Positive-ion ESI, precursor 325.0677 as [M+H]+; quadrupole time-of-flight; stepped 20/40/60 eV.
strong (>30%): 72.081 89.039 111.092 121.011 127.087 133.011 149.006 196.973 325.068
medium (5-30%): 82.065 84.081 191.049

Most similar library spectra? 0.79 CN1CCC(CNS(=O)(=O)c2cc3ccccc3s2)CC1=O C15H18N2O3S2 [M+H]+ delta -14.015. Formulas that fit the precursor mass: C14H16N2O3S2 (+0.6 ppm), C16H17ClO3S (+5.3 ppm), C8H18F2N2O5S2 (-6.5 ppm); 95 CHNOPSFCl formulas within 10 ppm. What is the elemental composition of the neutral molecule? C14H16N2O3S2. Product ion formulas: 196.973 C8H5O2S2+; 133.011 C8H5S+; 127.087 C6H11N2O+. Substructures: lactam; sulfonamide; benzene ring; piperazine; thiophene. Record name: 4-(1-benzothiophene-3-sulfonyl)-5,5-dimethylpiperazin-2-one. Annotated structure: CC1(C)CNC(=O)CN1S(=O)(=O)c1csc2ccccc12.
